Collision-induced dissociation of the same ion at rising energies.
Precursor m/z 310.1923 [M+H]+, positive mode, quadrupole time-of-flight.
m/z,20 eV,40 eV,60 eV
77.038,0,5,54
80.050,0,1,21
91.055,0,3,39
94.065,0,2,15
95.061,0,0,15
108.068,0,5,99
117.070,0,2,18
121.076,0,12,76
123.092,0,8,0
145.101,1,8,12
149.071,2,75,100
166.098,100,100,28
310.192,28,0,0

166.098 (C8H12N3O+) rules the low-energy spectrum, and 149.071 (C8H9N2O+) rules the high-energy one.
Which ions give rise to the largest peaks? 166.098 C8H12N3O+; 149.071 C8H9N2O+; 145.101 C11H13+; 121.076 C7H9N2+; 117.070 C9H9+; 108.068 C6H8N2+; 95.061 C5H7N2+; 94.065 C6H8N+. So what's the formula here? C19H23N3O. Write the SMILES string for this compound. CCc1nnc(C)cc1C(=O)NC1(C)CCCc2ccccc21.
